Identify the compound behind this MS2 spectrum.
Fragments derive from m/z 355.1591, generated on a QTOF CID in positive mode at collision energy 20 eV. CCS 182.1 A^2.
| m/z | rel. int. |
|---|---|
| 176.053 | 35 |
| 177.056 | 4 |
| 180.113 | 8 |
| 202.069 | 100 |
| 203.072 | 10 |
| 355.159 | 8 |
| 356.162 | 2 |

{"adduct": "[M+H]+", "formula": "C19H22N4OS", "smiles": "c1ccc(-c2nc(C)c(C(C)N(C)Cc3nc(C4CC4)no3)s2)cc1"}
